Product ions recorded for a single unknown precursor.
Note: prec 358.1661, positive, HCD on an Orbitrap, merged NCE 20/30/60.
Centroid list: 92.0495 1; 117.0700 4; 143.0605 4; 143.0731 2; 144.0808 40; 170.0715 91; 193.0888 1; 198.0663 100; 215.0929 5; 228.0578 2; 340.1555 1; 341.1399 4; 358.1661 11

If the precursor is [M+H]+, then M = 358.1661 - 1.0073 = 357.1588 Da.
For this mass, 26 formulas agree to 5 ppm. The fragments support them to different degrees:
C21H19N5O -0.4 ppm, 99%
C13H21ClFN9 -1.2 ppm, 64%
C16H19F4N5 +3.3 ppm, 56%
C18H20FN5O2 -3.6 ppm, 98%
C9H22F2N9O2P -3.9 ppm, 94%
The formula C21H19N5O best accounts for the observed fragments, at -0.4 ppm and RDBE 15.
Product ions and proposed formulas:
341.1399 C21H17N4O+, loss of ammonia (H3N)
215.0929 C11H11N4O+, loss of C10H9N
198.0663 C11H8N3O+, loss of C10H12N2
170.0715 C10H8N3+, loss of C11H12N2O
144.0808 C10H10N+, loss of C11H10N4O
143.0605 C9H7N2+, loss of C12H13N3O
Parts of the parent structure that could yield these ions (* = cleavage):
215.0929 *NC(=O)c1cccc(Nc2ncccn2)c1
198.0663 *C(=O)c1cccc(Nc2ncccn2)c1
170.0715 *c1cccc(Nc2ncccn2)c1
144.0808 *CCc1c[nH]c2ccccc12
Any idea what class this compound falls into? Benzenoids > Benzene and substituted derivatives > Benzoic acids and derivatives
Final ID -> O=C(NCCc1c[nH]c2ccccc12)c1cccc(Nc2ncccn2)c1 | C21H19N5O
